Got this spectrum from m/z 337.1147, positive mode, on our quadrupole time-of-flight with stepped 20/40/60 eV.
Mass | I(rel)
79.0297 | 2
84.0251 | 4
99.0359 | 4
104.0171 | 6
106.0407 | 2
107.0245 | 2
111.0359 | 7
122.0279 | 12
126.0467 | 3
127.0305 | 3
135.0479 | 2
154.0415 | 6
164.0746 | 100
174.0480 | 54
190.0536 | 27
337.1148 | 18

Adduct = [M+H]+
Formula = C12H18F2N4O3S
Smiles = CC1CCN(C(=O)Nc2cnn(CC(F)F)c2)CCS1(=O)=O
